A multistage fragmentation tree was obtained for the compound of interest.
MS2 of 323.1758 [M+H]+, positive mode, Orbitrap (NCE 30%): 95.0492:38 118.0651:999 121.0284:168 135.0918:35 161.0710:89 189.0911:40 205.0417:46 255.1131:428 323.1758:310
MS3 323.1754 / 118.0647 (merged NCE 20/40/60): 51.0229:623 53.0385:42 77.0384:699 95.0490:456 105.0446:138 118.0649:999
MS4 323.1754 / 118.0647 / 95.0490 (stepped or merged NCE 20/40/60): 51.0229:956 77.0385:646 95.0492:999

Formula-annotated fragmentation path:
C20H23N2O2+, minus C12H15NO2 gives C8H8N+
From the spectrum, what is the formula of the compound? C20H22N2O2
Any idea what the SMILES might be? CC(=NNC(=O)c1ccc(OC2CCCC2)cc1)c1ccccc1
